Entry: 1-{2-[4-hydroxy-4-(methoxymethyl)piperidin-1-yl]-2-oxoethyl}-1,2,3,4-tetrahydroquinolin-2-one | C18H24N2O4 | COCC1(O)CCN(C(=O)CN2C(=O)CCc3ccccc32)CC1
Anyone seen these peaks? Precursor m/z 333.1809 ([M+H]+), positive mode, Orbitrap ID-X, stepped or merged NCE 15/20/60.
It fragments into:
96.081:0.12|117.057:0.04|128.107:0.03|132.081:1.00|146.118:0.38|160.076:0.32|188.071:0.84
